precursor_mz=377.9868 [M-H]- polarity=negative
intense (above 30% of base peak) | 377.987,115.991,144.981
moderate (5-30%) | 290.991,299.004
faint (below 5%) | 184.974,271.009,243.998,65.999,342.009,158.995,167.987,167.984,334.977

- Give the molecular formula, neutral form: C13H9Cl2F2N3O4
- Report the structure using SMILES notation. c1(Cl)cc(NC(=O)Cn2cc(Cl)c(=O)[nH]c2=O)ccc1OC(F)F
- Instrument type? Bruker timsTOF Pro 2
- Collision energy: 20/40/60 eV combined
- Collision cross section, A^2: 179.2
